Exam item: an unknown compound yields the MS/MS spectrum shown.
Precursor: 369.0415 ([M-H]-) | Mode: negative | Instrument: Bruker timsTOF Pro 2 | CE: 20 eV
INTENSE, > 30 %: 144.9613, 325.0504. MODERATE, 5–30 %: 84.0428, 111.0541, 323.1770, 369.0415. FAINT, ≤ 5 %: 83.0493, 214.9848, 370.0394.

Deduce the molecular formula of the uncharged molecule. C16H16Cl2N2O4. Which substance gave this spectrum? 1-[4-(2,3-dichlorobenzoyl)piperazine-1-carbonyl]cyclopropane-1-carboxylic acid. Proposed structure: O=C(c1cccc(Cl)c1Cl)N1CCN(C(=O)C2(C(=O)O)CC2)CC1.
